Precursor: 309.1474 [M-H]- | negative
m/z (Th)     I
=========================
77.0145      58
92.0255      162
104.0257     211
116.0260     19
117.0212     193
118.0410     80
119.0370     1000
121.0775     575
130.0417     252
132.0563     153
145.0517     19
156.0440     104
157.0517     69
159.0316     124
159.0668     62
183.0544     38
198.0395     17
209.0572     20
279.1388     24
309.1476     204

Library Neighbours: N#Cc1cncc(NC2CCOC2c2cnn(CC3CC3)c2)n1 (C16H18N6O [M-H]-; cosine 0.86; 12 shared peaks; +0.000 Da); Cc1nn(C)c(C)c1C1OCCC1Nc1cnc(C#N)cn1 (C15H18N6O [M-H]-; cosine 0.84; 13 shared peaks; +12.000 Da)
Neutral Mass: 310.1542
Formula: C16H18N6O
Fragments: 130.0417 C7H4N3-, 121.0775 C7H9N2-, 119.0370 C5H3N4-, 117.0212 C5HN4-, 104.0257 C5H2N3-
Groups: nitrile, pyrazole
Smiles: N#Cc1cnc(NC2CCOC2c2cnn(CC3CC3)c2)cn1
Name: 5-{[(2R,3S)-2-[1-(cyclopropylmethyl)-1H-pyrazol-4-yl]oxolan-3-yl]amino}pyrazine-2-carbonitrile
Instrument: Bruker timsTOF Pro 2
Collision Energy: 40 eV
Ccs: 177.6
